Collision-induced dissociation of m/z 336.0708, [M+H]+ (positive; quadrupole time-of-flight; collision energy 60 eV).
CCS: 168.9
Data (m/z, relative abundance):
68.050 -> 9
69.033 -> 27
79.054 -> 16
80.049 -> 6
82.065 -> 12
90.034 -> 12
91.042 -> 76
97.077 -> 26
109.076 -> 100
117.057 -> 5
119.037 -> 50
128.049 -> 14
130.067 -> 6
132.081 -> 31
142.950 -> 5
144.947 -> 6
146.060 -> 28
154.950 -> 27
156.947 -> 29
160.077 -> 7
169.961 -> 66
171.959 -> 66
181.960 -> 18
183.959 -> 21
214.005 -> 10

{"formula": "C15H18BrN3O", "name": "N-(2-bromophenyl)-3-(3,5-dimethyl-1H-pyrazol-1-yl)-2-methylpropanamide", "smiles": "c1(C)cc(C)nn1CC(C)C(=O)Nc1ccccc1Br"}
